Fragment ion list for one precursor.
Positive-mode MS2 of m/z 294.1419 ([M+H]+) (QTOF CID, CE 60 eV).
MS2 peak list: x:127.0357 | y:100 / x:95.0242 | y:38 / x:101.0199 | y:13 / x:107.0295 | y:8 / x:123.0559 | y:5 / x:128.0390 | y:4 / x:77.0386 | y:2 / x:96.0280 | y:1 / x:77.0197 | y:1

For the [M+H]+ case the neutral comes to 294.1419 - 1.0073 = 293.1346 Da.
There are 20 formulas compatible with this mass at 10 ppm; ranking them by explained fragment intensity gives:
C15H17F2N3O +2.2 ppm, 99%
C8H14F3N9 +7.5 ppm, 99%
C12H21F2N3OS -9.3 ppm, 95%
C10H15N9O2 -0.8 ppm, 94%
The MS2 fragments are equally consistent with C15H17F2N3O and with C8H14F3N9; C15H17F2N3O is the formula (+2.2 ppm, RDBE 8).
How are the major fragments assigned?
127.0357 C7H5F2+, loss of C8H13N3O
123.0559 C6H7N2O+, loss of C9H11F2N
107.0295 C7H4F+, loss of C8H14FN3O
95.0242 C4H3N2O+, loss of C11H15F2N
Identified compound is N-[2-(3,4-difluorophenyl)propyl]-1-ethyl-1H-pyrazole-4-carboxamide; C15H17F2N3O; c1(C(C)CNC(=O)c2cnn(CC)c2)ccc(F)c(F)c1
